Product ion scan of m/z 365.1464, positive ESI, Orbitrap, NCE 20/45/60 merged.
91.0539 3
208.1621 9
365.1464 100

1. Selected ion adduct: [M+Na]+
2. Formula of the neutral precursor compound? C19H22N2O4
3. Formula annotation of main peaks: 91.0539 C7H7+
4. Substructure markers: 91.0539 = benzyl/tropylium
5. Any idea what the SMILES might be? COCC(NC(=O)OCc1ccccc1)C(=O)NCc1ccccc1
